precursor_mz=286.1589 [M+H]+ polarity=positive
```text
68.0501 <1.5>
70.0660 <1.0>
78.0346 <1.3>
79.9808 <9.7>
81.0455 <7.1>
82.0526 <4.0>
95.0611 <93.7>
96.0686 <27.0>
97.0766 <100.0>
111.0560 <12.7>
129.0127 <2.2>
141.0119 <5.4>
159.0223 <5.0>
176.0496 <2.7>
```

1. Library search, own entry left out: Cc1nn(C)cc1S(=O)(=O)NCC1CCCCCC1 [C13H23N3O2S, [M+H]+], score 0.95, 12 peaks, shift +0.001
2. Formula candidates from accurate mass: C11H17F2N7 (+1.0 ppm), C13H23N3O2S (+1.8 ppm), C15H24ClNO2 (+7.2 ppm), C13H20FN3O3 (+9.7 ppm); 17 CHNOPSFCl formulas within 10 ppm
3. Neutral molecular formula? C13H23N3O2S
4. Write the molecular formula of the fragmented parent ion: C13H24N3O2S+
5. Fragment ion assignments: 97.0766 C5H9N2+, 96.0686 C5H8N2+, 95.0611 C5H7N2+, 81.0455 C4H5N2+, 79.9808 H2NO2S+
6. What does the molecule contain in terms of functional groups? sulfonamide; pyrazole
7. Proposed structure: CCC1CCCC(NS(=O)(=O)c2c(C)n[nH]c2C)C1
8. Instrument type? Bruker timsTOF Pro 2
9. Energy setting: 60 eV
10. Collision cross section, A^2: 173.5
